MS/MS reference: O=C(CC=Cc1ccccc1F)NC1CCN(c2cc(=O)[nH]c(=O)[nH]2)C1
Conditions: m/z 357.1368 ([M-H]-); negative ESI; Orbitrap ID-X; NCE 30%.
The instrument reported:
strong (>30%): 195.0887
medium (5-30%): 41.9982 115.0553 135.0615 178.0624 221.0681 357.1377
